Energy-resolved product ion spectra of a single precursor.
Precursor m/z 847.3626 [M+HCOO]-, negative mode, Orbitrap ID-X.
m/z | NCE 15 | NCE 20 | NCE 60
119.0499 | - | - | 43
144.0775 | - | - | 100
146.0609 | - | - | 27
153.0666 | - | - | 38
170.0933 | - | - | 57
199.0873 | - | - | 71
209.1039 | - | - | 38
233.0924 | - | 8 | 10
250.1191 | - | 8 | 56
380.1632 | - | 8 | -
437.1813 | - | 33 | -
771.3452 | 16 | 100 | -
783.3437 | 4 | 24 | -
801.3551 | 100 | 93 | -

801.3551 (C40H49N8O10-) rules the low-energy spectrum, and 144.0775 (C5H10N3O2-) rules the high-energy one.
1. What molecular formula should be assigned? C40H50N8O10
2. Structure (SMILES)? CC(NC(=O)C(N)Cc1ccc(O)cc1)C(=O)NC(Cc1ccccc1)C(=O)NCC(=O)NC(Cc1ccc(O)cc1)C(=O)N1CCCC1C(=O)NC(CO)C(N)=O
3. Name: Dermorphin
4. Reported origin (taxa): Agalychnis callidryas
